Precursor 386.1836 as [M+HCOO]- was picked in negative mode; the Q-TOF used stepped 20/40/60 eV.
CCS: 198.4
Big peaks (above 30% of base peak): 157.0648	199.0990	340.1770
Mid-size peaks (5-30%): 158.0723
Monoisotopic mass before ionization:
341.1852
Candidate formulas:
C18H23N5O2 (+0.7 ppm), C14H28FNO7 (+1.2 ppm), C15H32FNO2S2 (-1.3 ppm), C12H28ClN5O4 (+7.1 ppm); 31 CHNOPSFCl formulas within 10 ppm
Candidate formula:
C18H23N5O2
Give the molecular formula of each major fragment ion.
340.1770 C18H22N5O2-; 199.0990 C11H11N4-; 158.0723 C9H8N3-
In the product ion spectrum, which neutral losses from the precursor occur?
CH2O2 (formic acid from the adduct) to 340.1770
Propose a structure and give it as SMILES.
n1nc(-c2ccccc2)n2c1CN(C(=O)NC1CCC(O)CC1)CC2
